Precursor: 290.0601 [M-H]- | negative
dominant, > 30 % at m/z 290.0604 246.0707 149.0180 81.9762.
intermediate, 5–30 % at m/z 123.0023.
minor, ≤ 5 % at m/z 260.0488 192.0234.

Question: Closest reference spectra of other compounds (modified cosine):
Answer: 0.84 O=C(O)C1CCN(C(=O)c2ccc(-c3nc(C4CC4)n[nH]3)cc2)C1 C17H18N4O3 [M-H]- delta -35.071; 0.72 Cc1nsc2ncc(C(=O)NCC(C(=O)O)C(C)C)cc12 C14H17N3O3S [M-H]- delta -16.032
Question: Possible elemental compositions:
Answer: C10H17ClF3NOS (+0.8 ppm), C13H13N3O3S (-1.3 ppm), C10H14ClF4NO2 (+8.4 ppm); 48 CHNOPSFCl formulas within 10 ppm
Question: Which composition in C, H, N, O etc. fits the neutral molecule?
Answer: C13H13N3O3S
Question: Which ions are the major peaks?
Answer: 246.0707 C12H12N3OS-; 192.0234 C8H6N3OS-; 149.0180 C7H5N2S-
Question: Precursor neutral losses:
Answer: CO2 (carbon dioxide) to 246.0707
Question: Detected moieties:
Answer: carboxylic acid; amide; pyridine; pyrrolidine
Question: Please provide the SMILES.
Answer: Cc1nsc2ncc(C(=O)N3CCC(C(=O)O)C3)cc12
Question: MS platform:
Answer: Bruker timsTOF Pro 2
Question: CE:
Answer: 20/40/60 eV combined
Question: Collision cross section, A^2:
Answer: 165.2
